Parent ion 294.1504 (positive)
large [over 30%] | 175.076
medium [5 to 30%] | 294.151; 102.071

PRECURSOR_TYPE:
[M+H]+
Neutral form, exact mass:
293.1427
Formula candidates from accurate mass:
C9H20FN7OS (-1.0 ppm), C16H20FNO3 (+1.4 ppm), C11H24ClN5S (-3.3 ppm), C19H19NO2 (+5.3 ppm), C11H20F5NO2 (+5.8 ppm); 18 CHNOPSFCl formulas within 10 ppm
Which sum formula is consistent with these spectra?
C16H20FNO3
Proposed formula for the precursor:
C16H21FNO3+
Formula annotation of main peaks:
102.071 C5H9FN+
Structure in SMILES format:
COc1ccc(C(=O)N2CC(F)CC2CO)cc1C1CC1
Instrument:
Bruker timsTOF Pro 2
Collision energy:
20 eV
CCS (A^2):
170.6
